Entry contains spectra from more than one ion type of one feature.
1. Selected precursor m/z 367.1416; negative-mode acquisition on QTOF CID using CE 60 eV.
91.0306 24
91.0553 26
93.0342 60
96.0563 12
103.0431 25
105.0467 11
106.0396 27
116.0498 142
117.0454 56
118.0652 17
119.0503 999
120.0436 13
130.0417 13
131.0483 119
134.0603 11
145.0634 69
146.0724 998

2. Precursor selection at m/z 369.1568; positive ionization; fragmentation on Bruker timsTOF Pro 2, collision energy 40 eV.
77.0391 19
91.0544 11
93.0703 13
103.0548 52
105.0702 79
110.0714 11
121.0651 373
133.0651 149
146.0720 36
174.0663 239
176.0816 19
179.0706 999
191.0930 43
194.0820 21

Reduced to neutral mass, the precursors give 368.1489 from 367.1416 as [M-H]-; 368.1495 from 369.1568 as [M+H]+.
FORMULA	C19H20N4O4
FRAGMENTS	from the [M+H]+ precursor, 179.0706 C10H11O3+, 174.0663 C9H8N3O+, 133.0651 C9H9O+, 121.0651 C8H9O+, 105.0702 C8H9+
NAME	2-{4-[1-({2,7-dimethylpyrazolo[1,5-a]pyrimidin-6-yl}formamido)ethyl]phenoxy}acetic acid
SMILES	Cc1cc2ncc(C(=O)NC(C)c3ccc(OCC(=O)O)cc3)c(C)n2n1
